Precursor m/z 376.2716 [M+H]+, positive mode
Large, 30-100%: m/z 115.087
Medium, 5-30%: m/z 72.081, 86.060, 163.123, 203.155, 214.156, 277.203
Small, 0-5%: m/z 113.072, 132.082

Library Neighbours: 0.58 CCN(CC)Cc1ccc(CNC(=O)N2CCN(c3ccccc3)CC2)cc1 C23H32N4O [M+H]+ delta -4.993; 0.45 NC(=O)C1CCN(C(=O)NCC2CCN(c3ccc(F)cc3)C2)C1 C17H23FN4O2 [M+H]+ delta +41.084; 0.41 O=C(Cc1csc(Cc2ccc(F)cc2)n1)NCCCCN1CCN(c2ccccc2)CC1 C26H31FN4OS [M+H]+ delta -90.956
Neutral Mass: 375.2634
Candidate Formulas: C18H38N3O3P (-2.0 ppm), C20H33N5O2 (+2.4 ppm), C19H38ClN3O2 (-2.5 ppm), C15H31F2N9 (-7.3 ppm), C18H32F3N5 (+8.9 ppm); 14 CHNOPSFCl formulas within 10 ppm
Formula: C20H33N5O2
Precursor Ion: C20H34N5O2+
Rdbe: 7
Smiles: CC(C)C(N)C(=O)NCC(=O)NCC(C)N1CCN(c2ccccc2)CC1
Instrument: Bruker timsTOF Pro 2
Collision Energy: 40 eV
Ccs: 191.5
